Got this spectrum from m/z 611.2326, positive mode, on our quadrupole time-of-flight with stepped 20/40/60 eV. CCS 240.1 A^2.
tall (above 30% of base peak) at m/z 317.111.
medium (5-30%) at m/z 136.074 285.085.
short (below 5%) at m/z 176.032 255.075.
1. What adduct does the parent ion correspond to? [2M+Na]+
2. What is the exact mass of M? 294.1216
3. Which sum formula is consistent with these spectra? C14H18N2O5
4. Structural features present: carboxylic acid; amide; methoxy; pyridine; pyrrolidine
5. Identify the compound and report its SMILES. COCC1(C(=O)O)CCCN1C(=O)c1ccc(OC)nc1
